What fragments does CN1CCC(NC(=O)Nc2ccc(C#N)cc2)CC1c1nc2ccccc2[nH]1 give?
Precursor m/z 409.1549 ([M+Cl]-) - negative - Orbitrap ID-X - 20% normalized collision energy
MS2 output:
(117.0460 2)
(229.1454 35)
(255.1244 11)
(373.1768 100)
(409.1535 3)
